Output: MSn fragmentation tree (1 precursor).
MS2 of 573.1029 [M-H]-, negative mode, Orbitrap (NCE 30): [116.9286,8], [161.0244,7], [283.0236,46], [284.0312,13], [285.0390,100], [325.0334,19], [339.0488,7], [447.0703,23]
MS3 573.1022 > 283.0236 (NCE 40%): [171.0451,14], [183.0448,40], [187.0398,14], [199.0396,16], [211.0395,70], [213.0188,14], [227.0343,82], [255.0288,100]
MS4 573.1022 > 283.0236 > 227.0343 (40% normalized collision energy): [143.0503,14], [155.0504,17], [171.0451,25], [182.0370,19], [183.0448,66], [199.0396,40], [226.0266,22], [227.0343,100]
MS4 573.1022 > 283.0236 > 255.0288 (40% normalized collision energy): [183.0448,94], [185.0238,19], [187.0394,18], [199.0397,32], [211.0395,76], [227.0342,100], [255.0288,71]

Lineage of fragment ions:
C30H21O12- -(C15H14O6)-> C15H7O6- -(C2O2)-> C13H7O4-
C30H21O12- -(C15H14O6)-> C15H7O6- -(CO)-> C14H7O5-
Q: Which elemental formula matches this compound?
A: C30H22O12
Q: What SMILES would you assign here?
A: O=C1Oc2cc(O)c3c(c2C12c1c(O)cc(O)cc1OC2c1ccc(O)c(O)c1)OC(c1ccc(O)c(O)c1)C(O)C3
Q: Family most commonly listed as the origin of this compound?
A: Pinaceae
